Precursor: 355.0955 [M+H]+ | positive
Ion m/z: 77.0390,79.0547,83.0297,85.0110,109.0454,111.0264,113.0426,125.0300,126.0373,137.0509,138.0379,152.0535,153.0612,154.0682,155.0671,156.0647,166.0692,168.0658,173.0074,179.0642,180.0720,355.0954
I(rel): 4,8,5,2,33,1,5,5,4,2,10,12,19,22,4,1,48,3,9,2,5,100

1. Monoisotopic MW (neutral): 354.0872
2. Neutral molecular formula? C16H19FN2O2S2
3. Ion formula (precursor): C16H20FN2O2S2+
4. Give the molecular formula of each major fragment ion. 180.0720 C9H12N2S+, 173.0074 C7H6FO2S+, 154.0682 C8H12NS+, 153.0612 C8H11NS+, 126.0373 C6H8NS+, 109.0454 C7H6F+, 77.0390 C6H5+
5. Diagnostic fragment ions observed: 109.0454 = fluorobenzyl; 77.0390 = phenyl
6. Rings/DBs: 8
7. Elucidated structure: Cc1ccc(S(=O)(=O)NCCc2nc3c(s2)CCCC3)cc1F
8. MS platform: Bruker timsTOF Pro 2
9. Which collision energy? 20/40/60 eV combined
10. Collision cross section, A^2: 180.7
